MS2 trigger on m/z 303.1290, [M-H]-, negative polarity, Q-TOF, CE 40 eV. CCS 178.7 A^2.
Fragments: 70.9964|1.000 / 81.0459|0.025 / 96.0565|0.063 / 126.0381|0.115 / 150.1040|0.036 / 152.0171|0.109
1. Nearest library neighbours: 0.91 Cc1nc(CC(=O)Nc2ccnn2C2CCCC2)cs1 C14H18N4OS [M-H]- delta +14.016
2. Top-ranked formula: C15H20N4OS
3. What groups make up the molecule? amide, pyrazole, thiazole
4. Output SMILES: c1(NC(=O)Cc2csc(CC)n2)c(C)cnn1CC1CC1
